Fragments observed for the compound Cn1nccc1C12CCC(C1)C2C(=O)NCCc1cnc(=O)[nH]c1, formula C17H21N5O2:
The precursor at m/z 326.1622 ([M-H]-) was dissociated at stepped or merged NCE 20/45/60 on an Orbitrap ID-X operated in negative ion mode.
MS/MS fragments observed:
{326.162, 1000}
{164.046, 108}
{161.108, 166}
{121.040, 126}
{109.040, 43}
{108.032, 51}
{82.029, 48}
{41.998, 252}
